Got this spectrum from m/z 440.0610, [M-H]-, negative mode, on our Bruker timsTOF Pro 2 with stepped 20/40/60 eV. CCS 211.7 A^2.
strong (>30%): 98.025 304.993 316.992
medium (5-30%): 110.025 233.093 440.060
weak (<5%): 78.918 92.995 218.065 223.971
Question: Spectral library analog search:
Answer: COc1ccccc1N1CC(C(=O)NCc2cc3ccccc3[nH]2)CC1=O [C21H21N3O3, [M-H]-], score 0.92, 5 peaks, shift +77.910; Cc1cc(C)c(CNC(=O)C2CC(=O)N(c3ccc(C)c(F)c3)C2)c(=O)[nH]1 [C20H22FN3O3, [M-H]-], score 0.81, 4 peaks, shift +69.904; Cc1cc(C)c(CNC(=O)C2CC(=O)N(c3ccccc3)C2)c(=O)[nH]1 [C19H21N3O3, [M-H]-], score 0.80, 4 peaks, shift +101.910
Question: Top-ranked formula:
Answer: C21H20BrN3O3
Question: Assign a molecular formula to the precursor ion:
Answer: C21H19BrN3O3-
Question: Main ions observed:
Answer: 316.992 C14H10BrN2O2-; 304.993 C13H10BrN2O2-; 233.093 C12H13N2O3-; 110.025 C5H4NO2-; 98.025 C4H4NO2-
Question: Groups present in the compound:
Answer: amide; lactam; methoxy; benzene ring; indole; aryl bromide
Question: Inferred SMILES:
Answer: COc1ccc(N2CC(C(=O)NCc3cc4cc(Br)ccc4[nH]3)CC2=O)cc1
